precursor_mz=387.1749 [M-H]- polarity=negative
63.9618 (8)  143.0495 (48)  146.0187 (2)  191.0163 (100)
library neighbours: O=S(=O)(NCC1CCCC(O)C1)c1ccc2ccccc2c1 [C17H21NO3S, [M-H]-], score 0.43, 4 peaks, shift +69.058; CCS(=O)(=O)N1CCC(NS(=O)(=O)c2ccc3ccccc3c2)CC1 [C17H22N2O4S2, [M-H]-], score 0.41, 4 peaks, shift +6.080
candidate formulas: C15H27F3N2O6 (+0.1 ppm), C21H28N2O3S (+0.3 ppm), C22H21FN6 (+2.6 ppm), C12H28N4O10 (+4.2 ppm); 49 CHNOPSFCl formulas within 5 ppm
formula: C21H28N2O3S
fragments: 191.0163 C10H7O2S-, 63.9618 O2S-
smiles: CCCCC1CCC(C(=O)NNS(=O)(=O)c2ccc3ccccc3c2)CC1
name: 4-butyl-N'-naphthalen-2-ylsulfonylcyclohexane-1-carbohydrazide
instrument: Orbitrap ID-X
collision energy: NCE 60%
